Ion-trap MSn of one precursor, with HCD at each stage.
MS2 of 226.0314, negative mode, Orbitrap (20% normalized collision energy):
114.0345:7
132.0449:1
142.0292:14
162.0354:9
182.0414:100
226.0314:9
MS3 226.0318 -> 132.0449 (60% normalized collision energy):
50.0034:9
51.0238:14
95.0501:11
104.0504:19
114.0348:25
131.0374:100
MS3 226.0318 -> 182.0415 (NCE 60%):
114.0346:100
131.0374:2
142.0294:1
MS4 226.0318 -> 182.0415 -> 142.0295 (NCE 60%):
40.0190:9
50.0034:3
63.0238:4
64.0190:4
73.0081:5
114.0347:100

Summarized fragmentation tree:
C10H6F2NO3- -(C2F2O2)-> C8H6NO-
C10H6F2NO3- -(CO2)-> C9H6F2NO- -(F2H2)-> C9H4NO-
Give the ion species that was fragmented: [M-H]-. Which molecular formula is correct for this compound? C10H7F2NO3. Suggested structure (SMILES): O=C(O)c1cc2c(OC(F)F)cccc2[nH]1.
